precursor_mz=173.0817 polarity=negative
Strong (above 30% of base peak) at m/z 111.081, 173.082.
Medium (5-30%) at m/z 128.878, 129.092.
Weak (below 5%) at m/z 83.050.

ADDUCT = [M-H]-
FORMULA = C8H14O4
PRECURSOR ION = C8H13O4-
CLASS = Fatty Acyls / Fatty acids and conjugates
GROUPS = carboxylic acid
SMILES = O=C(O)CCCCCCC(=O)O
NAME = Octanedioic acid
INSTRUMENT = Orbitrap ID-X
COLLISION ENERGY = NCE 20
